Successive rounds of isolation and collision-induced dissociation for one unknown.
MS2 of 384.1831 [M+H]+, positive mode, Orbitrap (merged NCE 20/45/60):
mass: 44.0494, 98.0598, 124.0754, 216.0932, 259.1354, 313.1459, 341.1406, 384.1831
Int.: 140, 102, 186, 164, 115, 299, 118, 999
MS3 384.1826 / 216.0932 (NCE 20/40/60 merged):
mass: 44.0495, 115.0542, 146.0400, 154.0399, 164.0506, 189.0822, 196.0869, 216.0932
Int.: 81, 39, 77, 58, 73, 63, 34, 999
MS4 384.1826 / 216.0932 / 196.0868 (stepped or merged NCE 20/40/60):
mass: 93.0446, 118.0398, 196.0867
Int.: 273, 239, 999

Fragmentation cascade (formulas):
C20H23FN5O2+, minus C8H12N2O2 gives C12H11FN3+, minus FH gives C12H10N3+
Molecular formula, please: C20H22FN5O2. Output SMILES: CN1CC(C(=O)N2CCN(c3ncnc(-c4ccccc4)c3F)CC2)CC1=O.
